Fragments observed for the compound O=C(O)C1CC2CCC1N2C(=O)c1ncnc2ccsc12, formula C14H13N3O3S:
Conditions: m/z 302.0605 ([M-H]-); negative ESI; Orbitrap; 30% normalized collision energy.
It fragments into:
mass/charge, rel_int, Ion
302.0600, 25, C14H12N3O3S-
258.0697, 3, C13H12N3OS-
230.0752, 6, C12H12N3S-
190.0200, 10, C9H6N2OS-
153.0122, 4, 
135.0017, 100, C6H3N2S-
